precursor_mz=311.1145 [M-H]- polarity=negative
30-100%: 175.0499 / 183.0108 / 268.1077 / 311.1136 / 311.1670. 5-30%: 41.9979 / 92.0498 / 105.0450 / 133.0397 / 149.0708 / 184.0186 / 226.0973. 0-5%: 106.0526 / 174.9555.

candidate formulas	C11H17ClN8O (+1.3 ppm), C16H16N4O3 (-1.5 ppm), C16H19ClF2N2 (+4.1 ppm); 23 CHNOPSFCl formulas within 5 ppm
formula	C16H16N4O3
fragments	268.1077 C15H14N3O2-, 175.0499 C9H7N2O2-, 149.0708 C8H9N2O-, 133.0397 C7H5N2O-, 92.0498 C6H6N-
diagnostic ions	41.9979 = cyanate
smiles	CC(=O)Nc1ccc(NC(=O)c2ccc(NC(N)=O)cc2)cc1
instrument	Orbitrap ID-X
collision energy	stepped or merged NCE 20/45/60
